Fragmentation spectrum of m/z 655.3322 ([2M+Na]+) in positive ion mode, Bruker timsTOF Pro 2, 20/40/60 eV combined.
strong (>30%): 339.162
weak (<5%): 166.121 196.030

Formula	C14H22F2N4O2
Precursor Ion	C28H44F4N8NaO4+
